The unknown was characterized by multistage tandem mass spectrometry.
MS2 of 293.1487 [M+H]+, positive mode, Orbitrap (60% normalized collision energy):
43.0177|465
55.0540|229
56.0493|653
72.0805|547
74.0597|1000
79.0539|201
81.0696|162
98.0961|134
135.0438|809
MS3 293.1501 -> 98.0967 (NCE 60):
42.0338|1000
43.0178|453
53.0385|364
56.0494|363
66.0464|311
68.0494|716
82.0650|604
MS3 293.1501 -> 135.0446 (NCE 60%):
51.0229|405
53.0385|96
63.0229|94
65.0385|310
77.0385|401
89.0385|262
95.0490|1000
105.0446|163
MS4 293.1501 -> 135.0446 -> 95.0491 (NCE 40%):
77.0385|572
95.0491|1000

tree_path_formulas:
C15H21N2O4+ -(C9H9NO4)-> C6H12N+
C15H21N2O4+ -(C7H14N2O2)-> C8H7O2+ -(C2O)-> C6H7O+
Q: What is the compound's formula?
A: C15H20N2O4
Q: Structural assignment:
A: CC1CC(NC(=O)NCc2cccc(C(=O)O)c2)C(C)O1
